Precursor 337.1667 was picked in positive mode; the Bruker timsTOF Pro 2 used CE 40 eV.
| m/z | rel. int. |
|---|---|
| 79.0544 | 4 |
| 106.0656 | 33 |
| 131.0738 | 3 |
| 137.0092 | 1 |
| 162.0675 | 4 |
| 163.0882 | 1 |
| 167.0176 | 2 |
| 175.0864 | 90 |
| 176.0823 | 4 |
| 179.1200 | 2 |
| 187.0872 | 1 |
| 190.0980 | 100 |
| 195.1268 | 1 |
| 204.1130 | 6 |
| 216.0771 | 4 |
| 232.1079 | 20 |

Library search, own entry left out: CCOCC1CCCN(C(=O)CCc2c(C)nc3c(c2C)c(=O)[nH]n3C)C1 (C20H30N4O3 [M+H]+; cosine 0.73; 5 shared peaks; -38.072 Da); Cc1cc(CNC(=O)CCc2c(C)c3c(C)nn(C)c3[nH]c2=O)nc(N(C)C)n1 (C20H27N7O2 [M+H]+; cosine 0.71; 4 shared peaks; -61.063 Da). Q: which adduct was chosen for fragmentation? [M+H]+. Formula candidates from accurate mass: C8H23ClF2N8O2 (-1.9 ppm), C19H20N4O2 (+2.4 ppm), C14H26FN2O4P (-5.9 ppm); 43 CHNOPSFCl formulas within 10 ppm. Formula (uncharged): C19H20N4O2. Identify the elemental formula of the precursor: C19H21N4O2+. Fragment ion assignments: 232.1079 C12H14N3O2+, 190.0980 C10H12N3O+, 106.0656 C7H8N+. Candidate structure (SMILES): Cc1cc(=O)c(-c2noc(CCNc3ccccc3)n2)c2n1CCC2.
